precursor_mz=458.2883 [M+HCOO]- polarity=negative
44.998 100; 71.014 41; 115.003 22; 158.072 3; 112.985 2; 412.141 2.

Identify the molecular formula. C22H35N7O
Structural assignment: CCCNc1cc(N2CCC(CCC(=O)NCc3c(C)nn(C)c3C)CC2)ncn1
MS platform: Orbitrap ID-X, MSn scans merged into one pseudo-MS2
Energy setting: merged NCE 15/20/40/60
